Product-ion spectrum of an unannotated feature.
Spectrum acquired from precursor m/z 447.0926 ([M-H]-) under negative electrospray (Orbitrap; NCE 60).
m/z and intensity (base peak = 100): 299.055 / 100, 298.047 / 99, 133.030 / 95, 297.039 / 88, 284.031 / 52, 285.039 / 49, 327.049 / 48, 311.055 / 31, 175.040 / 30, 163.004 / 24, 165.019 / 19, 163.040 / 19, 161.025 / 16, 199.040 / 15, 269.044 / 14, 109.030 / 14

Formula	C21H20O11
Groups	phenol; alcohol; benzene ring
Smiles	O=c1cc(-c2ccc(O)c(O)c2)oc2c(C3OC(CO)C(O)C(O)C3O)c(O)cc(O)c12
Name	Orientin
Reported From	Passiflora incarnata, Vitex polygama, Trollius chinensis, Retama sphaerocarpa and others
